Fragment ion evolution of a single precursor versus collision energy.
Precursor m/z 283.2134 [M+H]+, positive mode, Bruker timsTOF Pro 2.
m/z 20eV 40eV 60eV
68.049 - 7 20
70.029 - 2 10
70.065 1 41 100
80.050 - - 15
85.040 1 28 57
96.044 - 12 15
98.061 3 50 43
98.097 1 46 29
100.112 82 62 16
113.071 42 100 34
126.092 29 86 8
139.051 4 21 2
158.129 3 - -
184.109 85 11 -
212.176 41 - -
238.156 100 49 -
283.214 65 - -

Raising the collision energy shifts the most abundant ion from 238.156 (C12H20N3O2+) to 70.065 (C4H8N+).
formula: C14H26N4O2
smiles: C=C(C)CN(CC)C(=O)NC1CCN(C(=O)NCC)C1
